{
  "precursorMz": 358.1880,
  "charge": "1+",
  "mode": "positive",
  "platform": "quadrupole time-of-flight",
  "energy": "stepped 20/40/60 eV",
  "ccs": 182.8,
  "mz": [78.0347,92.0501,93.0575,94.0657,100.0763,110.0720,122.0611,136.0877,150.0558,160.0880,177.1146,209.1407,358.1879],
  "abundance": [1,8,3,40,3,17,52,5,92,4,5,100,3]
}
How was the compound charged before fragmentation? [M+H]+
What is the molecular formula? C18H23N5O3
Q: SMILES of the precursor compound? COC1CC(c2nc(C3CC3)n[nH]2)N(C(=O)Cn2ccc(C)cc2=O)C1
